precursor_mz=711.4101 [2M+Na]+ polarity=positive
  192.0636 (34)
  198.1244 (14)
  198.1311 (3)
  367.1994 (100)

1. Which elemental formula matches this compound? C20H28N2O3
2. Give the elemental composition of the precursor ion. C40H56N4NaO6+
3. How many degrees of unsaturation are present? 8
4. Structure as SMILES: N(C(=O)N1CCC(c2ccc(CC)cc2)C1)C1CCC(C(=O)O)CC1
5. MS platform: Bruker timsTOF Pro 2
6. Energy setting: 60 eV
7. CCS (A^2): 272.8
